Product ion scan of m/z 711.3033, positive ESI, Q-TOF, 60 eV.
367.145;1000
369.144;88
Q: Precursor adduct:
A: [2M+Na]+
Q: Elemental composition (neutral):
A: C19H24N2O2S
